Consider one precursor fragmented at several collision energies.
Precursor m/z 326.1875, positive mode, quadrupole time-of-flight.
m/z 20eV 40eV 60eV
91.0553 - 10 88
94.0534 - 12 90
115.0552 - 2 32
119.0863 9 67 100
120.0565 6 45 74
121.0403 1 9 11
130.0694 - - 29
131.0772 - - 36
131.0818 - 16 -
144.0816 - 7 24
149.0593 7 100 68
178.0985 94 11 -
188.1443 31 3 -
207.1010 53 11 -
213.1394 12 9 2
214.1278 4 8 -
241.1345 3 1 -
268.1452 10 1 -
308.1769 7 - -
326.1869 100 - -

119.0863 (C9H11+) becomes the base peak at high energy, while 326.1869 (C19H24N3O2+) holds that role at low energy.
ADDUCT: [M+H]+
FRAGMENTS: 268.1452 C16H18N3O+; 207.1010 C10H13N3O2+; 188.1443 C13H18N+; 178.0985 C9H12N3O+; 144.0816 C10H10N+; 121.0403 C6H5N2O+; 120.0565 C6H6N3+; 119.0863 C9H11+
FORMULA: C19H23N3O2
SMILES: Cc1ccc(C)c(C2CN(C(=O)c3ccc(C)nn3)C(C)CO2)c1
NAME: 2-(2,5-dimethylphenyl)-5-methyl-4-(6-methylpyridazine-3-carbonyl)morpholine
